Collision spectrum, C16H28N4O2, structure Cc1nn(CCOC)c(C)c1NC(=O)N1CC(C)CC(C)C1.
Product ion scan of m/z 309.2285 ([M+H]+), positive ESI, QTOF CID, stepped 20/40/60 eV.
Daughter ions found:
196.1089 = 100 [C9H14N3O2+] | 309.2298 = 52 [C16H29N4O2+] | 164.0828 = 32 [C8H10N3O+] | 114.1284 = 11 [C7H16N+] | 138.0670 = 3 [C6H8N3O+] | 123.0558 = 3 [C6H7N2O+] | 121.0403 = 2 [C6H5N2O+] | 95.0609 = 2 [C5H7N2+]
Ion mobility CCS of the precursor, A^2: 182.2
